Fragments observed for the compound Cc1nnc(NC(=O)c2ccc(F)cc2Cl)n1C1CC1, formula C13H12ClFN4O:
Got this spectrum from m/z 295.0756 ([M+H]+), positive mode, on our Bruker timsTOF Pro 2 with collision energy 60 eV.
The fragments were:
strong (>30%): 128.9904 [C6H3ClF+] 156.9884
medium (5-30%): 74.0160 108.9843 [C6H2Cl+]
weak (<5%): 93.0140 [C6H2F+] 94.0221 [C6H3F+]
